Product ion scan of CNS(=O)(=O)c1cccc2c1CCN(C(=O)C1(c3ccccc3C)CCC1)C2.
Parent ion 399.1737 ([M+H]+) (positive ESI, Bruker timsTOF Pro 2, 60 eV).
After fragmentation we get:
++, 5–30 % | 105.0703 [C8H9+],128.0626 [C10H8+],203.0859
+++, > 30 % | 91.0548 [C7H7+],103.0548 [C8H7+],115.0547 [C9H7+],116.0623 [C9H8+],117.0702 [C9H9+],119.0860 [C9H11+],129.0704 [C10H9+],130.0655 [C9H8N+],131.0859 [C10H11+]
Ion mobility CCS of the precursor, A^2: 189.8
